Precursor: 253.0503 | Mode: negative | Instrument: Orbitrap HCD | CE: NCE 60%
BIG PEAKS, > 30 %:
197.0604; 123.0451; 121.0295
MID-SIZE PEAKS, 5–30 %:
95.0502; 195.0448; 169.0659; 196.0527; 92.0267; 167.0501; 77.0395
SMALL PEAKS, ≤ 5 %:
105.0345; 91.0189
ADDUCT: [M-H]-
FORMULA: C15H10O4
SMILES: O=c1c(O)c(-c2ccc(O)cc2)oc2ccccc12
NAME: 3,4'-DIHYDROXYFLAVONE
